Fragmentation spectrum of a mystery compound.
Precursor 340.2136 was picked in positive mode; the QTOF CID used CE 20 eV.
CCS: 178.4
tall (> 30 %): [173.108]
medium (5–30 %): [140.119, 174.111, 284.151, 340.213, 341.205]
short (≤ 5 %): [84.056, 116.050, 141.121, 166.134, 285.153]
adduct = [M+H]+
formula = C19H25N5O
smiles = n1ccc(NC(=O)C(C)N(C)Cc2cccc(C#N)c2)n1C(C)CC
